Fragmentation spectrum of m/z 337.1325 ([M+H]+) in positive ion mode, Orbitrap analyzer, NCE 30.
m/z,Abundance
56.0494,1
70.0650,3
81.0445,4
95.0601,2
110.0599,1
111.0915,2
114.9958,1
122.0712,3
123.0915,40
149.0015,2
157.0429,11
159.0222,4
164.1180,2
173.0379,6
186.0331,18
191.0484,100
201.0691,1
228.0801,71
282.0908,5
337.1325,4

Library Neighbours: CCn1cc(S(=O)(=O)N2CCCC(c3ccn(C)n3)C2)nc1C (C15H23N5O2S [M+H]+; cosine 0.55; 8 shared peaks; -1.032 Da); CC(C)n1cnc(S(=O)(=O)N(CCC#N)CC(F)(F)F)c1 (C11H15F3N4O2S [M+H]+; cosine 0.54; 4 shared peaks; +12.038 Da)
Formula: C15H20N4O3S
Fragments: 228.0801 C9H14N3O2S+; 186.0331 C6H8N3O2S+; 173.0379 C6H9N2O2S+; 157.0429 C6H9N2OS+; 123.0915 C7H11N2+
Groups: sulfonamide, pyridine, imidazole
Smiles: Cc1cc(OC2CN(S(=O)(=O)c3cn(C(C)C)cn3)C2)ccn1
